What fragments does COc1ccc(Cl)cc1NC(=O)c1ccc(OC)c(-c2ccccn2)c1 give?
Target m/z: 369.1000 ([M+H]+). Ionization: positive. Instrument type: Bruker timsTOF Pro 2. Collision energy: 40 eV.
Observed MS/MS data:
over 30%:
212.0713 [C13H10NO2+]
5 to 30%:
169.0527	184.0763 [C12H10NO+]	198.0557 [C12H8NO2+]
up to 5%:
156.0812 [C11H10N+]	171.0684
